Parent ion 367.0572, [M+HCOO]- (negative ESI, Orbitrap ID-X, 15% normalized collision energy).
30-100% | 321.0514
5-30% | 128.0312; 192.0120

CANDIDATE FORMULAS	C15H12F2N2O2S (+0.8 ppm), C8H19ClN2O7S (-3.6 ppm), C20H9F3O (-4.8 ppm); 48 CHNOPSFCl formulas within 5 ppm
FORMULA	C15H12F2N2O2S
SMILES	Fc1cc(F)cc(NC(=S)NCc2ccc3c(c2)OCO3)c1
